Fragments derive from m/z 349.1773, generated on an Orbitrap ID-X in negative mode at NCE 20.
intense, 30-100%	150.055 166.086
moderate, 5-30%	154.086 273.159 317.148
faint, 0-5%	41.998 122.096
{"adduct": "[M-H]-", "formula": "C18H26N2O5", "smiles": "COC(=O)C(CC(C)C)NC(=O)CCNC(=O)c1cccc(OC)c1"}
